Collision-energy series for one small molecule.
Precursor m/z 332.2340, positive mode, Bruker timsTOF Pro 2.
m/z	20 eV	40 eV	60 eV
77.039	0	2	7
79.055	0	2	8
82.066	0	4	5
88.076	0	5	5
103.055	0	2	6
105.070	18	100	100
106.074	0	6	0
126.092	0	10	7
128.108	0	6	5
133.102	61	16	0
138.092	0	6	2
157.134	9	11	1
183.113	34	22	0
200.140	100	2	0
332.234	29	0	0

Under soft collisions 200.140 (C9H18N3O2+) leads; under hard collisions 105.070 (C8H9+) leads.
adduct: [M+H]+
formula: C19H29N3O2
smiles: CCC(NC(=O)N1CCC2OCCN(C)C2C1)c1ccc(C)cc1
